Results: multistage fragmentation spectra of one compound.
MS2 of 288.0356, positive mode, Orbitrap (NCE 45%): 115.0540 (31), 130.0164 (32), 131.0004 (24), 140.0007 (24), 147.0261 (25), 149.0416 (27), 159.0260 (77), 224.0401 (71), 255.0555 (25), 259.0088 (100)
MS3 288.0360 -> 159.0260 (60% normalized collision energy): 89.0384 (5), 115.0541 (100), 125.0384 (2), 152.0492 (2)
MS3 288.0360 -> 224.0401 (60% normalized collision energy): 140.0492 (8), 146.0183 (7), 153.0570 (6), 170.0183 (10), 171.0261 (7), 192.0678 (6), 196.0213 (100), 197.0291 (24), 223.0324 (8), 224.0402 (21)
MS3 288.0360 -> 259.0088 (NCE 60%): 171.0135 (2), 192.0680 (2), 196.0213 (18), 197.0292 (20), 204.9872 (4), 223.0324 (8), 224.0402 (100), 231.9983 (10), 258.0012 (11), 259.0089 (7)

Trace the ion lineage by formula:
C14H11ClN3S+ -(C4H4ClN3)-> C10H7S+
C14H11ClN3S+ -(CH3N)-> C13H8ClN2S+
Adduct: [M+H-H2O]+
Formula: C14H12ClN3OS
Smiles: OC(CNc1ncc(Cl)cn1)c1csc2ccccc12
